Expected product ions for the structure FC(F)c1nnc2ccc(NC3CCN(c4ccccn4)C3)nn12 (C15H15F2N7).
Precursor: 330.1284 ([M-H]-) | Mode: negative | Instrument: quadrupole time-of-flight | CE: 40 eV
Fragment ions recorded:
77.0147 = 3;
107.0614 = 14 (C6H7N2-);
132.0552 = 4 (C7H6N3-);
137.0267 = 9;
142.0218 = 7;
149.0268 = 85 (C6H2FN4-);
156.0252 = 4;
156.0570 = 9;
157.0336 = 22;
164.0379 = 68 (C6H3FN5-);
169.0332 = 81 (C6H3F2N4-);
184.0438 = 100 (C6H4F2N5-);
204.0689 = 9 (C9H7FN5-);
207.0668 = 6;
210.0785 = 6;
224.0753 = 8 (C9H8F2N5-);
234.0790 = 5;
302.0988 = 3 (C13H10F2N7-);
310.1224 = 51 (C15H13FN7-);
330.1285 = 14 (C15H14F2N7-)
CCS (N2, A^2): 177.6
